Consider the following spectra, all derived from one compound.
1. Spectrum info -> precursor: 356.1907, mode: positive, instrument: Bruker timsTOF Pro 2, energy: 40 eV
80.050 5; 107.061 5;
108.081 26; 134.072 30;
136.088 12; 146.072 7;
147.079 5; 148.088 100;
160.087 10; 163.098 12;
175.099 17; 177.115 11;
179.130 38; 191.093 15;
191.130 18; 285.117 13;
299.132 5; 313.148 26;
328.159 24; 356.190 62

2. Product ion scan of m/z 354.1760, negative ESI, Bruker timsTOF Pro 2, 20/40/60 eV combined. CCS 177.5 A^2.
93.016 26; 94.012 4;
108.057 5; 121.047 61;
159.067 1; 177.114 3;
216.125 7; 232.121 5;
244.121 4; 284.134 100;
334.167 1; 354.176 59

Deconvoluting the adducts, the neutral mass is 355.1834 from 356.1907 as [M+H]+; 355.1833 from 354.1760 as [M-H]-.
Q: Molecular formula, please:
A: C16H23F2N5O2
Q: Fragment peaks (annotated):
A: from the [M+H]+ precursor, 328.159 C14H20F2N5O2+, 313.148 C14H19F2N4O2+, 285.117 C12H15F2N4O2+, 163.098 C8H11N4+, 160.087 C9H10N3+
Q: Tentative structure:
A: Cc1nnc(C2CN(C)CC23CN(C(=O)C(F)(F)C2(O)CCC2)C3)[nH]1
